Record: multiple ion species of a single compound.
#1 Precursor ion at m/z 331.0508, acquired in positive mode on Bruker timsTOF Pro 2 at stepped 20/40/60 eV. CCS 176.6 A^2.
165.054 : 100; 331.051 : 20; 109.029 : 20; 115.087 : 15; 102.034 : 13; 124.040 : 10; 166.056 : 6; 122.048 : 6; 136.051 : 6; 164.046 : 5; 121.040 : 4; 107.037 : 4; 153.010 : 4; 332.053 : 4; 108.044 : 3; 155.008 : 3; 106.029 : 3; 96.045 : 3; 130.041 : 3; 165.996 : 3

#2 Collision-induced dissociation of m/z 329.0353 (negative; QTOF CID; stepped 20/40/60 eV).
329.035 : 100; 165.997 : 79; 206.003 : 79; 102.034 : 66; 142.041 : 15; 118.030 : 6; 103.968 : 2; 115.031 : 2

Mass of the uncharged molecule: 330.0435 from 331.0508 as [M+H]+, 330.0426 from 329.0353 as [M-H]-.
Question: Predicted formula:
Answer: C14H10N4O4S
Question: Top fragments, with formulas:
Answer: from the [M+H]+ precursor, 164.046 C7H6N3O2+; 136.051 C6H6N3O+; 122.048 C6H6N2O+; 121.040 C6H5N2O+; 102.034 C7H4N+
Question: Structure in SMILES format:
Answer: Cc1occc1-c1nnc(NS(=O)(=O)c2cccc(C#N)c2)o1
